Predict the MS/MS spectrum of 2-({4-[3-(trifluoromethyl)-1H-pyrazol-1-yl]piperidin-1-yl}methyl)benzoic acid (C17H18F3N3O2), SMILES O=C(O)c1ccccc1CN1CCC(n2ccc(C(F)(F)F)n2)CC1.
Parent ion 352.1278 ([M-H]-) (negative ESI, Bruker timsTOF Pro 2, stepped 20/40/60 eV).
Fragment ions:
> 30 %: [135.0177 [C4H2F3N2-], 352.1281 [C17H17F3N3O2-]]
5–30 %: [213.1396, 238.1343 [C15H16N3-]]
≤ 5 %: [87.0044, 308.1375 [C16H17F3N3-]]
